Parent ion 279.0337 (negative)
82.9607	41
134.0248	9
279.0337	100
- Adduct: [M-H]-
- Molecular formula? C16H9ClN2O
- What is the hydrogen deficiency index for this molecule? 13
- Structural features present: phenol, benzene ring, aryl chloride
- Which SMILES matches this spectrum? Oc1c(Cl)c2nc3ccccc3nc2c2ccccc12
- Common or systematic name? 6-chlorobenzo[a]phenazin-5-ol
- Instrument: Orbitrap ID-X
- Which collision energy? NCE 60%
